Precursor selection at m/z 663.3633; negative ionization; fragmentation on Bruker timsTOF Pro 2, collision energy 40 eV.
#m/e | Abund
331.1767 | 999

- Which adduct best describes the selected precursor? [2M-H]-
- What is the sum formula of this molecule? C17H24N4O3
- Which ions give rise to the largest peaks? 331.1767 C17H23N4O3-
